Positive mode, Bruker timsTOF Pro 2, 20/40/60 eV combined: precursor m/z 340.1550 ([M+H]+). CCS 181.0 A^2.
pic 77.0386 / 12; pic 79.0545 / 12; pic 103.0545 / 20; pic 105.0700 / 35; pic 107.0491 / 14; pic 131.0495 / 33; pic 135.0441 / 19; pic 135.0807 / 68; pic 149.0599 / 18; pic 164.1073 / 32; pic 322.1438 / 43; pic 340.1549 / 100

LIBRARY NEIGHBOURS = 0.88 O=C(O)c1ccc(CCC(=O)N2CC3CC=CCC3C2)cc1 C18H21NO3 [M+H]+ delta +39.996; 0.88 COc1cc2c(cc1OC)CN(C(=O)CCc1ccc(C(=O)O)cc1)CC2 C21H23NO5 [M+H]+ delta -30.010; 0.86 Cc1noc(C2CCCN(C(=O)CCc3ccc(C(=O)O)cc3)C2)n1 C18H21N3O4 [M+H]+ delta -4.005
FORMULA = C20H21NO4
NEUTRAL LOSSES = H2O (water) to 322.1438
DIAGNOSTIC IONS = 107.0491 = hydroxybenzyl; 77.0386 = phenyl
SMILES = COc1ccc2c(c1)CN(C(=O)CCc1ccc(C(=O)O)cc1)CC2
NAME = 4-[3-(7-methoxy-1,2,3,4-tetrahydroisoquinolin-2-yl)-3-oxopropyl]benzoic acid
